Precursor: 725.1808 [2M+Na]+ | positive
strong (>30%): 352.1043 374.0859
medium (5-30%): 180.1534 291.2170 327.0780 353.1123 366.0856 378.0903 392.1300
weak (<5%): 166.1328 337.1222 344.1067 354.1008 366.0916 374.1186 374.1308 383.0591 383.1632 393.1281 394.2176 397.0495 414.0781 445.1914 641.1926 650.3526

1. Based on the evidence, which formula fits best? C17H21NO3S2
2. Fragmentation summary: 374.0859 C17H21NNaO3S2+
3. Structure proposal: Cc1ccc(OC2CCN(S(=O)(=O)c3ccsc3)CC2)cc1C
4. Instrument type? Bruker timsTOF Pro 2
5. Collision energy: stepped 20/40/60 eV
6. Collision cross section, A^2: 263.3
